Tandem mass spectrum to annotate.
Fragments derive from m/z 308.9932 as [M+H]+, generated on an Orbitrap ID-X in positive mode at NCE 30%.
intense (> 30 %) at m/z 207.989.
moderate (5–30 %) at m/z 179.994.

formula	C11H8N4OS3
groups	amide, thioether, benzene ring, thiazole
smiles	O=C(CSc1nc2ccccc2s1)Nc1nncs1
